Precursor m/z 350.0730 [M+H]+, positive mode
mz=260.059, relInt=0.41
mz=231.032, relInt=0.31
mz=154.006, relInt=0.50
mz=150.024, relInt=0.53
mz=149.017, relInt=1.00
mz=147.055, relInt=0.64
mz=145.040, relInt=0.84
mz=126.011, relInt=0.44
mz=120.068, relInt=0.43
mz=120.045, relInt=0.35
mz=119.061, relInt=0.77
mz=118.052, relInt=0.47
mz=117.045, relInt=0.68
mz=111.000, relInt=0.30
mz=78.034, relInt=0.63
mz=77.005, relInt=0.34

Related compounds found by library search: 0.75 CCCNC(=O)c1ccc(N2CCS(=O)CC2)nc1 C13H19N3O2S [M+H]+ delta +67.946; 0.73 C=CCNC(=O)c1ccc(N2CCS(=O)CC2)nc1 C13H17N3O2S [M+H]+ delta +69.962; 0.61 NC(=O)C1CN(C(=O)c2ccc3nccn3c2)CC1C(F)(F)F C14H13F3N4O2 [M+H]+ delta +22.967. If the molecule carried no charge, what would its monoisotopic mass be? 349.0652. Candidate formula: C16H16ClN3O2S. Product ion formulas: 149.017 C7H5N2S+; 147.055 C8H7N2O+; 145.040 C8H5N2O+; 119.061 C7H7N2+; 117.045 C7H5N2+. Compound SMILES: O=C(Nc1cccc(Cl)c1)c1ccc(N2CCS(=O)CC2)nc1. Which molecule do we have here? N-(3-chlorophenyl)-6-(1-oxo-1lambda4-thiomorpholin-4-yl)pyridine-3-carboxamide. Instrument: Bruker timsTOF Pro 2. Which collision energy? 60 eV. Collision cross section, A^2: 185.4.
